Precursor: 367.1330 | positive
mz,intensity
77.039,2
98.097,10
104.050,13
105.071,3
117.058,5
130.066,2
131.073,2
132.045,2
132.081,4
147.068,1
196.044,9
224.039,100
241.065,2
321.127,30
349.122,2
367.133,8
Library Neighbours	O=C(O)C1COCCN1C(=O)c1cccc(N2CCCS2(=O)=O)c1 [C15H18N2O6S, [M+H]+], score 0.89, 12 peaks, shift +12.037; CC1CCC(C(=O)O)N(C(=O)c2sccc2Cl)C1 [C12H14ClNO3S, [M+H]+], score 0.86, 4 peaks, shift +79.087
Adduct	[M+H]+
Candidate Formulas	C17H22N2O5S (+2.1 ppm), C16H25Cl2FN2O2 (-5.4 ppm), C9H25Cl2FN8S (-7.3 ppm); 110 CHNOPSFCl formulas within 10 ppm
Formula	C17H22N2O5S
Fragments	321.127 C16H21N2O3S+; 224.039 C10H10NO3S+; 196.044 C9H10NO2S+; 132.081 C9H10N+; 117.058 C8H7N+; 104.050 C7H6N+; 98.097 C6H12N+
Groups	carboxylic acid, amide, aniline nitrogen, sulfonamide, benzene ring
Name	1-[3-(1,1-dioxo-1lambda6,2-thiazolidin-2-yl)benzamido]cyclohexane-1-carboxylic acid
Smiles	O=C(NC1(C(=O)O)CCCCC1)c1cccc(N2CCCS2(=O)=O)c1
Instrument	Bruker timsTOF Pro 2
Collision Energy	20/40/60 eV combined
Ccs	179.1
